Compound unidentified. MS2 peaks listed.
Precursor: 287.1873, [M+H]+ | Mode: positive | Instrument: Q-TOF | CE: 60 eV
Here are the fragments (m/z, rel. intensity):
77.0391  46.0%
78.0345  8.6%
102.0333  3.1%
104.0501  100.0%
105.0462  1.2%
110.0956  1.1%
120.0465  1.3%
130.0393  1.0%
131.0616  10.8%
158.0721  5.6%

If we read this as [M+H]+, the neutral should be 287.1873 - 1.0073 = 286.1800 Da.
Even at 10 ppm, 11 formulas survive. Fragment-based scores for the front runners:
C13H23FN4O2 -1.7 ppm, 33%
C16H22N4O +2.3 ppm, 100%
C14H27N2O2P -3.5 ppm, 34%
C9H19FN10 +7.7 ppm, 88%
C13H26N4OS -9.5 ppm, 31%
With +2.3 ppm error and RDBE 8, C16H22N4O fits the fragments better than the alternatives.
Breaking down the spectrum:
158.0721 C9H8N3+, loss of C7H15NO
104.0501 C7H6N+, loss of C9H17N3O
102.0333 C7H4N+, loss of C9H19N3O
77.0391 C6H5+, loss of C10H18N4O; phenyl
Each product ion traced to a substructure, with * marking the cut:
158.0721 *Cc1ccc(-n2cncn2)cc1
77.0391 *c1ccc(*)cc1
This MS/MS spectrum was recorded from c1(-n2cncn2)ccc(CN2CCCCC(CO)C2)cc1, which has the formula C16H22N4O.
